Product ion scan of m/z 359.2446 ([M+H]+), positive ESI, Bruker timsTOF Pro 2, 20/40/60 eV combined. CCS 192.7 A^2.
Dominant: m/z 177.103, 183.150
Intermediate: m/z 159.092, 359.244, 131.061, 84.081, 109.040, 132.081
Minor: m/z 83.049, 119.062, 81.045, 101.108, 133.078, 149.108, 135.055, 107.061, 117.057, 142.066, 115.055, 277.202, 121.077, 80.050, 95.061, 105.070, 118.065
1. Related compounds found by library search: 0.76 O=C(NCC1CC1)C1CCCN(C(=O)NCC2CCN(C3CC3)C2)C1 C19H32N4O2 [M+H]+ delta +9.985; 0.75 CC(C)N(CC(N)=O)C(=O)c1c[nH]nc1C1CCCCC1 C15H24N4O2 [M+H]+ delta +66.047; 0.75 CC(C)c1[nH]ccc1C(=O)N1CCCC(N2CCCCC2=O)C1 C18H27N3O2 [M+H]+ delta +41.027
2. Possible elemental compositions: C13H30N10S (-0.7 ppm), C11H32FN8O2P (+0.9 ppm), C20H30N4O2 (+1.2 ppm), C19H34O6 (+5.0 ppm); 25 CHNOPSFCl formulas within 10 ppm
3. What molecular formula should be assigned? C20H30N4O2
4. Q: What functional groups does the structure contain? amide, piperidine, pyrazole
5. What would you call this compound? N-[1-(3-cyclohexyl-1H-pyrazole-4-carbonyl)piperidin-4-yl]-2-methylcyclopropane-1-carboxamide
6. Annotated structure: CC1CC1C(=O)NC1CCN(C(=O)c2c[nH]nc2C2CCCCC2)CC1
